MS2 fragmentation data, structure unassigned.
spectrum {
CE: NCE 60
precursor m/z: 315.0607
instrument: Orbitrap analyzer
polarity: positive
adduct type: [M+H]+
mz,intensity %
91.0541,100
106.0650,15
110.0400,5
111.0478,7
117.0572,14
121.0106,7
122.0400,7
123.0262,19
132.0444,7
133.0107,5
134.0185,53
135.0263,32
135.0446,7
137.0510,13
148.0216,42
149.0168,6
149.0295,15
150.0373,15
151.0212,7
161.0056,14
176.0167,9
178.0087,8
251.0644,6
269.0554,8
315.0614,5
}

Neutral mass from [M+H]+: 315.0607 - 1.0073 = 314.0534 Da.
Formula: C16H11FN2O2S, +2.9 ppm, RDBE 12 (one of 42 candidates at 5 ppm).
Peak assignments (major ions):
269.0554 C15H10FN2S+, loss of formic acid (or H2O + CO) (CH2O2)
176.0167 C9H6NOS+, loss of C7H6FNO
110.0400 C6H5FN+, loss of C10H7NO2S
Q: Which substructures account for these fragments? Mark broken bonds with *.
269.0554 *c1cccc(-c2csc(Nc3ccccc3F)n2)c1
110.0400 *Nc1ccccc1F
Thus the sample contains NF-kappaBeta activator 1 (C16H11FN2O2S), drawn as O=C(O)c1cccc(-c2csc(Nc3ccccc3F)n2)c1.
